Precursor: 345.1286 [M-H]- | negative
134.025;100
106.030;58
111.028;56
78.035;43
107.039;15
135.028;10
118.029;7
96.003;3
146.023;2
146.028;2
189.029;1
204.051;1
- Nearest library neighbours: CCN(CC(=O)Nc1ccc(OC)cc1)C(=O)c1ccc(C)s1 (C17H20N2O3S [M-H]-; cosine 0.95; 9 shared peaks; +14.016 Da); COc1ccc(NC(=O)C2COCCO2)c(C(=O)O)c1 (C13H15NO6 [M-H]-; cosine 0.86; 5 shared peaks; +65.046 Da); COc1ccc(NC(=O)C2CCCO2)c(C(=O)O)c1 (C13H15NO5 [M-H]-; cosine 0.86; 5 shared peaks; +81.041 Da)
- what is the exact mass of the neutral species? 346.1351
- what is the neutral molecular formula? C18H22N2O3S
- formula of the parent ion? C18H21N2O3S-
- Degrees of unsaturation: 9
- Output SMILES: CCc1ccc(C(=O)N(CC)CC(=O)Nc2ccc(OC)cc2)s1
- Instrument: Bruker timsTOF Pro 2
- CE: 60 eV
- CCS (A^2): 192.4
